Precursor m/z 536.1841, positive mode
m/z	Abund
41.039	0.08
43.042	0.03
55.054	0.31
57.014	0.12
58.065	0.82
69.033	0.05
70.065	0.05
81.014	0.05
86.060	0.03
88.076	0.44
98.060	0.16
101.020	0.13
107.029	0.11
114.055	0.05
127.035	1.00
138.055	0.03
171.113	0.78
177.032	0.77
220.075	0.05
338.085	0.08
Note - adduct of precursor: [M+H]+. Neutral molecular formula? C23H29F4N3O5S. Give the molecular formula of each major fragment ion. 177.032 C8H5F4+; 171.113 C8H15N2O2+; 88.076 C4H10NO+; 58.065 C3H8N+; 55.054 C4H7+. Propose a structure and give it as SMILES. CCC(NC(=O)C(CS(=O)(=O)CC1CC1)NC(c1ccc(F)cc1)C(F)(F)F)C(=O)C(=O)NC1CC1. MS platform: Orbitrap ID-X, MSn scans merged into one pseudo-MS2. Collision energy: merged NCE 20/30/40/60.
